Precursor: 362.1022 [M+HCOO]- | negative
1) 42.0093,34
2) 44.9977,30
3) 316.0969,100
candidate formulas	C15H16ClN5O (-1.1 ppm), C9H17F2N3O7 (+1.7 ppm), C18H17F2NS (-3.1 ppm), C11H17FN5O3P (-4.1 ppm); 28 CHNOPSFCl formulas within 5 ppm
formula	C15H16ClN5O
groups	benzene ring, furan, aryl chloride
smiles	CCCn1nnnc1NCc1ccc(-c2ccccc2Cl)o1
instrument	Orbitrap ID-X
collision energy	merged NCE 15/20/60
